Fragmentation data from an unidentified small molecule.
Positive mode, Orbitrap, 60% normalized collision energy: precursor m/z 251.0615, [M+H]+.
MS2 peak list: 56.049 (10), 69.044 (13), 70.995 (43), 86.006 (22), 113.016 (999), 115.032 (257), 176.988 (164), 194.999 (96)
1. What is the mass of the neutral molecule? 250.0541
2. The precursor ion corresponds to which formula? C8H16N2O3PS+
3. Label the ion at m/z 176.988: C4H6N2O2PS+
4. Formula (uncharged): C8H15N2O3PS
5. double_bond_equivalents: 3
6. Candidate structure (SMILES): P(=O)(Cc1csc(N)n1)(OCC)OCC
